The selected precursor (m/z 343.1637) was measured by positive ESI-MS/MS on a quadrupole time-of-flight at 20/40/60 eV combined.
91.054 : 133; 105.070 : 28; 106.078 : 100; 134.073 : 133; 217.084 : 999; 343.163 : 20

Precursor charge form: [M+H]+. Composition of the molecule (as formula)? C17H21F3N2O2. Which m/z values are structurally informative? 91.054 = benzyl/tropylium. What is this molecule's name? 2-({[3,5-dimethyl-4-(2,2,2-trifluoroethoxy)phenyl]methyl}(methyl)amino)-N-(prop-2-yn-1-yl)acetamide. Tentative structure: C#CCNC(=O)CN(C)Cc1cc(C)c(OCC(F)(F)F)c(C)c1.
